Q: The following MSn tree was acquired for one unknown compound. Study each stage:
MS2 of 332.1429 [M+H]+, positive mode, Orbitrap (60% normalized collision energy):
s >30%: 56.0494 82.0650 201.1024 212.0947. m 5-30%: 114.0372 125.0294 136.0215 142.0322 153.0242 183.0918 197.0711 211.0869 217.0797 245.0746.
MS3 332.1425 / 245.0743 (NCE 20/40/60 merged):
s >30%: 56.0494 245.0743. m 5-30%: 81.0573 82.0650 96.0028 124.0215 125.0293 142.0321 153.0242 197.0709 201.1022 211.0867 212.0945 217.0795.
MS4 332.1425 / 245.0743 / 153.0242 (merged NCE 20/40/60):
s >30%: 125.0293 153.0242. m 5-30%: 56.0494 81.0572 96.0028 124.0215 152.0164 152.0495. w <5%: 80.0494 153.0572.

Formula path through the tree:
C17H22N3O2S+, minus C4H9NO gives C13H13N2OS+, minus C6H6N gives C7H7NOS+
Question: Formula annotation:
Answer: C17H21N3O2S
Question: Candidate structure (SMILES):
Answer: Cc1c(CC(=S)N2CCOCC2)c(=O)n(-c2ccccc2)n1C
Question: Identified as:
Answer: 1,5-dimethyl-4-[2-(4-morpholinyl)-2-thioxoethyl]-2-phenyl-1,2-dihydro-3H-pyrazol-3-one
